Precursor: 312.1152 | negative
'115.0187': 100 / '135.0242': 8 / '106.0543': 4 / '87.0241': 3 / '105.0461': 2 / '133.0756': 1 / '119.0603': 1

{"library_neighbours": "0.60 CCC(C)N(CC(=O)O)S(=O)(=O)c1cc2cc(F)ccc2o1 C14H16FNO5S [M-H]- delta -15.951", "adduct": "[M-H]-", "formula": "C17H16FN3O2", "fragments": "115.0187 C8H3O-; 87.0241 C7H3-", "groups": "amide, benzene ring, piperidine, furan, pyrazole, aryl fluoride", "smiles": "O=C(c1ccc(F)c2occc12)N1CCCCC1c1cn[nH]c1", "instrument": "Bruker timsTOF Pro 2", "collision_energy": "60 eV", "ccs": "170.9"}
